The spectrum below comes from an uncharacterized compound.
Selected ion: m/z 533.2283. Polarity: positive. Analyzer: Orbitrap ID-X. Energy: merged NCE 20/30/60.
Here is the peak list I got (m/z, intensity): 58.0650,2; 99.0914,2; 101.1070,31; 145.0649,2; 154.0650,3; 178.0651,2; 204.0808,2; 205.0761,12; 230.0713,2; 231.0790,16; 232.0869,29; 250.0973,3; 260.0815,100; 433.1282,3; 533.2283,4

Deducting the [M+H]+ adduct from the precursor gives 533.2283 - 1.0073 = 532.2210 Da.
Elemental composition C29H27F3N6O (+2.2 ppm, RDBE 18), picked from 204 formulas within 5 ppm.
What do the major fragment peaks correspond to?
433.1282 C24H16F3N4O+, loss of C5H12N2
260.0815 C16H10N3O+, loss of C13H18F3N3
232.0869 C15H10N3+, loss of C14H18F3N3O
101.1070 C5H13N2+, loss of C24H15F3N4O
Fragment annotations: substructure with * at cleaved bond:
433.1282 *Cc1ccc(NC(=O)c2ccc(C)c(C#Cc3cnc4cccnn34)c2)cc1C(F)(F)F
260.0815 *C(=O)c1ccc(C)c(C#Cc2cnc3cccnn23)c1
232.0869 *c1ccc(C)c(C#Cc2cnc3cccnn23)c1
101.1070 *N1CCN(C)CC1
We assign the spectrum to Ponatinib, formula C29H27F3N6O, SMILES Cc1ccc(C(=O)Nc2ccc(CN3CCN(C)CC3)c(C(F)(F)F)c2)cc1C#Cc1cnc2cccnn12.
